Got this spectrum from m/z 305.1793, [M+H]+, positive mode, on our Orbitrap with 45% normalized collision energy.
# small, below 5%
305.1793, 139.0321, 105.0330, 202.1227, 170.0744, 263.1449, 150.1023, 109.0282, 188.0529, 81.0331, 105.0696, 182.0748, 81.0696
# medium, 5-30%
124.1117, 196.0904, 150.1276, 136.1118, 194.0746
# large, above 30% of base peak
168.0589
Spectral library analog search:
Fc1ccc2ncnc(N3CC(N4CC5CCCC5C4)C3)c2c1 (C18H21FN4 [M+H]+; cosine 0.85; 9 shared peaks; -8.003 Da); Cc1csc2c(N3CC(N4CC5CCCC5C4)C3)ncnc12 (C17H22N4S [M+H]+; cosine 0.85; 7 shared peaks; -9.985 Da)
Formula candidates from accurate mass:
C16H24N4S (-0.5 ppm), C15H28O4S (+3.9 ppm), C13H25FN4OS (-4.2 ppm); 9 CHNOPSFCl formulas within 5 ppm
What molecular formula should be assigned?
C16H24N4S
What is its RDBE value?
7
Molecular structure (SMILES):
CSc1nc(C)cc(N2CC(N3CC4CCCC4C3)C2)n1
